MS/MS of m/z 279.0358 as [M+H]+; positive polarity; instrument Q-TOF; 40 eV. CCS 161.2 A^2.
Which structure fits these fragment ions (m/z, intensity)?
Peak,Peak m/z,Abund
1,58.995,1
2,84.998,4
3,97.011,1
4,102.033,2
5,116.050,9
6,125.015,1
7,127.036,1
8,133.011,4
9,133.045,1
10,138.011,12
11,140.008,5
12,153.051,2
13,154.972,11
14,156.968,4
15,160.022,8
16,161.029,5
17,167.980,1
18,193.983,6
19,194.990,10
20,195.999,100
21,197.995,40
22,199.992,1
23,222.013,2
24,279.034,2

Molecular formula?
C13H11ClN2OS
Please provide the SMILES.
O=C(NC1CC1)c1cnc(-c2ccccc2Cl)s1
